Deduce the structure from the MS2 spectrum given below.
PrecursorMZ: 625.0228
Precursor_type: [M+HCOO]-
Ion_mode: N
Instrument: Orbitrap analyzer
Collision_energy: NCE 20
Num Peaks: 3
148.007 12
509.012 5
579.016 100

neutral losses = CH2O2 (formic acid from the adduct) to 579.016
formula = C23H18Cl2F4N2O5S
name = Sarolaner
smiles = FC(F)(F)C1(c2cc(Cl)c(F)c(Cl)c2)CC(c2ccc3c(c2)COC32CN(C(=O)CS(C)(=O)=O)C2)=NO1
